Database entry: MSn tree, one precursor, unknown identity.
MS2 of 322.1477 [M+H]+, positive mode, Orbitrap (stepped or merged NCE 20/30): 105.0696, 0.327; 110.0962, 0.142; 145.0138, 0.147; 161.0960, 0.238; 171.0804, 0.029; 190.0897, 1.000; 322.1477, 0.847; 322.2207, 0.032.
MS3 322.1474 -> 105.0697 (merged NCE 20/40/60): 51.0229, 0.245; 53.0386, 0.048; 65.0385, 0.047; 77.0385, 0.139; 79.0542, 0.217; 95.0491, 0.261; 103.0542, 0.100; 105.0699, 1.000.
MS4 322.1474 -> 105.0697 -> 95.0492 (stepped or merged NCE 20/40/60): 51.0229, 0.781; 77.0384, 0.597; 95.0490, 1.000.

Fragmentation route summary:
C17H24NO3S+ -(C9H15NO3S)-> C8H9+
- what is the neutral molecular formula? C17H23NO3S
- Structure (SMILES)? C(=O)(Cc1cccc(C)c1)N1C2CCC1CC(S(C)(=O)=O)C2
